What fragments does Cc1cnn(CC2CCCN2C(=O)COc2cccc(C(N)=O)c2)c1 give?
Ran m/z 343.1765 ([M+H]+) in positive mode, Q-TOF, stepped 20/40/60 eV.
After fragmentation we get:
over 30%: 125.0842, 261.1234 [C14H17N2O3+], 343.1768 [C18H23N4O3+] | 5 to 30%: 68.0499 [C4H6N+], 82.0653 [C5H8N+], 83.0730 [C5H9N+], 97.0891 [C6H11N+], 326.1500 [C18H20N3O3+]
